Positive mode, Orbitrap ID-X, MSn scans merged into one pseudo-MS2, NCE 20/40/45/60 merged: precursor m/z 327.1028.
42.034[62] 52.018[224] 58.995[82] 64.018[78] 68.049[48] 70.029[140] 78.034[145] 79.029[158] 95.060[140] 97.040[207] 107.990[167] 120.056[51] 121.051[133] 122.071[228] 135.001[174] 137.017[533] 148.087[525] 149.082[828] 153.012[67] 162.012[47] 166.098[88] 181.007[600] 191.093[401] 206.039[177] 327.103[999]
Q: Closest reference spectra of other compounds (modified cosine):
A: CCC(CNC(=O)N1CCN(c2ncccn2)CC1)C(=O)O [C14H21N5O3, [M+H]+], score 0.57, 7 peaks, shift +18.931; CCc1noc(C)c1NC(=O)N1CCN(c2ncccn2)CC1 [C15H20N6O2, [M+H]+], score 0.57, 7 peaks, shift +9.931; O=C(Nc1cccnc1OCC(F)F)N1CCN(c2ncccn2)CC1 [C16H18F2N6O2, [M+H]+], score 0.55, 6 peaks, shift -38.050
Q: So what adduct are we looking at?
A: [M+H]+
Q: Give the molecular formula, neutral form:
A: C15H14N6OS
Q: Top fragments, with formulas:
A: 191.093 C9H11N4O+; 149.082 C7H9N4+; 148.087 C8H10N3+; 137.017 C6H5N2S+; 122.071 C6H8N3+
Q: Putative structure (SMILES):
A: O=C(c1nc2cnccc2s1)N1CCN(c2cnccn2)CC1
